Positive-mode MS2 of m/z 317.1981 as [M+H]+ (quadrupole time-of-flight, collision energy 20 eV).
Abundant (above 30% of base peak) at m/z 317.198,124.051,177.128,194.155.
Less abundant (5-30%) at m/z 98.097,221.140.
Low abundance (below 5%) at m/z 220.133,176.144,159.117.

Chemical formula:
C17H24N4O2
Assigned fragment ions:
221.140 C11H17N4O+, 220.133 C13H18NO2+, 194.155 C12H20NO+, 177.128 C12H17O+, 124.051 C5H6N3O+, 98.097 C6H12N+
Functional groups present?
urea, piperidine, furan, pyrazole
Proposed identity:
2-(5-ethylfuran-2-yl)-4-methyl-N-(1-methyl-1H-pyrazol-4-yl)piperidine-1-carboxamide
Assigned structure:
CCc1ccc(C2CC(C)CCN2C(=O)Nc2cnn(C)c2)o1
